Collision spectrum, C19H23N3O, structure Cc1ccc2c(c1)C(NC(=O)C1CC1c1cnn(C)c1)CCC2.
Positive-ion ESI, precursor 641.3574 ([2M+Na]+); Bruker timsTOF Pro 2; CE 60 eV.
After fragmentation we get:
{145.1009, 0.154} {147.0789, 0.115} {260.1451, 0.145} {332.1739, 1.000}
Collision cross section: 250.4
